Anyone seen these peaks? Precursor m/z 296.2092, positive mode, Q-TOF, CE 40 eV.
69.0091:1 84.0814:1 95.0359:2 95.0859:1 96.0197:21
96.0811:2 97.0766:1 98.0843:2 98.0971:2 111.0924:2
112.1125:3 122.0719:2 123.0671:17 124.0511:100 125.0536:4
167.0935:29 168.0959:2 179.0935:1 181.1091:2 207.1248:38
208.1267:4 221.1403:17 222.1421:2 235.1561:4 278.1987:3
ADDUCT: [M+H]+
CANDIDATE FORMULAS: C13H30ClN3O2 (-2.5 ppm), C14H25N5O2 (+3.7 ppm), C13H29NO6 (+8.3 ppm), C9H23F2N9 (-8.6 ppm), C19H25N3 (-9.9 ppm); 9 CHNOPSFCl formulas within 10 ppm
FORMULA: C14H25N5O2
PRECURSOR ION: C14H26N5O2+
FRAGMENTS: 207.1248 C10H15N4O+, 167.0935 C7H11N4O+, 124.0511 C5H6N3O+
GROUPS: amide, alcohol, tertiary amine, piperazine
SMILES: N1(C(=O)c2cnn(CC)n2)CCN(CC(C)(C)O)CC1C
NAME: 1-[4-(2-ethyl-2H-1,2,3-triazole-4-carbonyl)-3-methylpiperazin-1-yl]-2-methylpropan-2-ol
